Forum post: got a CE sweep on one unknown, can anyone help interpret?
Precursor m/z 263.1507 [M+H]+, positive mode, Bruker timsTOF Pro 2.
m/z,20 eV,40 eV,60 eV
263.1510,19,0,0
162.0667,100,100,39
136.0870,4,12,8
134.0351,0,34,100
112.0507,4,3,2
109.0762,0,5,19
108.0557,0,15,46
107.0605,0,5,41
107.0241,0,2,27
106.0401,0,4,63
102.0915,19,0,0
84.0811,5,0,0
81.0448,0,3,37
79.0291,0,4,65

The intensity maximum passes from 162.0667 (C8H8N3O+) at low energy to 134.0351 (C6H4N3O+) at high energy.
Formula: C13H18N4O2
Smiles: N(C(=O)NCC1(CO)CC1)c1cnc(C2CC2)nc1
